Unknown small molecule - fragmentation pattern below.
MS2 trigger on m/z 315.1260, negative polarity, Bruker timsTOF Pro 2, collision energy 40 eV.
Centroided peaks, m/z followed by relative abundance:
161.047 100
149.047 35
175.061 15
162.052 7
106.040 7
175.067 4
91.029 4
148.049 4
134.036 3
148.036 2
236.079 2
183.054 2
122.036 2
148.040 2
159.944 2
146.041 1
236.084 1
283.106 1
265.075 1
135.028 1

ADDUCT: [M-H]-
PRECURSOR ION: C16H16FN4O2-
FORMULA: C16H17FN4O2
RDBE: 10
SMILES: COC(c1ccccc1F)C(C)Nc1ncnc2onc(C)c12
